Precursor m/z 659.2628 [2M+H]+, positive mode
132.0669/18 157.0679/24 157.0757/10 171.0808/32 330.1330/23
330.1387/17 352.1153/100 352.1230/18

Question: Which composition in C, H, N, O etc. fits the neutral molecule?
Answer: C18H19NO5
Question: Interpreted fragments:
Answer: 330.1330 C18H20NO5+; 171.0808 C12H11O+; 132.0669 C5H10NO3+
Question: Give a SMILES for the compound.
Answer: O1CCN(C(=O)CCc2ccc(-c3ccccc3)o2)CC1C(=O)O
Question: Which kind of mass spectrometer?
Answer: Bruker timsTOF Pro 2
Question: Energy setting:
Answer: 60 eV
Question: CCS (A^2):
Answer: 235.6
